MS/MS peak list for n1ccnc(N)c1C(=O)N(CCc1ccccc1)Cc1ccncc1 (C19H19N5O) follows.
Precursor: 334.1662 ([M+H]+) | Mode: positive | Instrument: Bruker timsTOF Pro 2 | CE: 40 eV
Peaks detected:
MZ | 121.076 | 107.060 | 212.131 | 105.070 | 229.096 | 80.049 | 108.068 | 94.065 | 151.061 | 104.050
I(rel) | 999 | 336 | 252 | 79 | 74 | 68 | 66 | 43 | 34 | 31
CCS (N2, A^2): 180.2
